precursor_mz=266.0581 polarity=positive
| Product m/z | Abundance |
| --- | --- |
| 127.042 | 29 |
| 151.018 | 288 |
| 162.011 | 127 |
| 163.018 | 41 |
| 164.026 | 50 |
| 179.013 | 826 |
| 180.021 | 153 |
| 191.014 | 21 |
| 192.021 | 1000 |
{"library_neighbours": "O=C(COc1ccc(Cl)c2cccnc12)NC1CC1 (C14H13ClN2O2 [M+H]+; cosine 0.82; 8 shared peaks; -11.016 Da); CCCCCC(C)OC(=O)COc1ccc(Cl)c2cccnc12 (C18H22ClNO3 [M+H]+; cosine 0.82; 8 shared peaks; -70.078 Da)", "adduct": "[M+H]+", "candidate_formulas": "C13H12ClNO3 (+1.0 ppm), C11H14ClF2NS (+1.8 ppm), C9H13FNO5P (-2.7 ppm), C10H13ClFNO4 (-3.4 ppm), C9H13F2N3S2 (-4.0 ppm); 19 CHNOPSFCl formulas within 5 ppm", "formula": "C13H12ClNO3", "smiles": "CCOC(=O)COc1ccc(Cl)c2cccnc12", "instrument": "Orbitrap ID-X", "collision_energy": "60% (normalized)"}
